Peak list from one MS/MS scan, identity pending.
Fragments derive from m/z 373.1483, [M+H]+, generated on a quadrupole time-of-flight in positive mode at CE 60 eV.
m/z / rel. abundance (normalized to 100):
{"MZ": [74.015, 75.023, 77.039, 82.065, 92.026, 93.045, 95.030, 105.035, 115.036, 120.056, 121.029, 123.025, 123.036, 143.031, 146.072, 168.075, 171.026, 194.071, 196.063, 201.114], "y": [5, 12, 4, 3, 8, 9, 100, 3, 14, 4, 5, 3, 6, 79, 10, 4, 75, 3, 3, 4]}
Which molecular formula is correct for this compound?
C19H18F2N4O2
What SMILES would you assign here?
O=C(c1cccc(OC(F)F)c1)N1CCC(c2nnc3ccccn23)CC1
